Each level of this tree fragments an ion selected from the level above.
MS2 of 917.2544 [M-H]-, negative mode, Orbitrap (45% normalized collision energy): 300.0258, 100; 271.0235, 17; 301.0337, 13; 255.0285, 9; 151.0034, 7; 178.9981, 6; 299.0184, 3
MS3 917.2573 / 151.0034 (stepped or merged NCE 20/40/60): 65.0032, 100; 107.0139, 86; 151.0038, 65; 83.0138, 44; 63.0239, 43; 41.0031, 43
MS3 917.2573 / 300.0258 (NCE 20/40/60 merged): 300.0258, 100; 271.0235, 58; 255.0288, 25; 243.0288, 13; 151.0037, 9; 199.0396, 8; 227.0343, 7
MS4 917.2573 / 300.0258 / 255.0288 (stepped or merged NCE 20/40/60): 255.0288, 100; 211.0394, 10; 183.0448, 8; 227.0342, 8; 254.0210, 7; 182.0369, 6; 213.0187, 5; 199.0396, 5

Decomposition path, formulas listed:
C39H49O25-, minus C24H41O18 gives C15H8O7-, minus CHO2 gives C14H7O5-
Q: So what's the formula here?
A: C39H50O25
Q: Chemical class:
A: Flavonoids / Flavonoid glycosides
Q: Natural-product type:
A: Shikimates and Phenylpropanoids / Flavonoids
Q: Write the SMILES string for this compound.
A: CC1OC(OCC2OC(Oc3c(-c4ccc(O)c(O)c4)oc4cc(O)cc(O)c4c3=O)C(OC3OC(C)C(O)C(OC4OC(CO)C(O)C(O)C4O)C3O)C(O)C2O)C(O)C(O)C1O
Q: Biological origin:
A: Monteverdia aquifolia
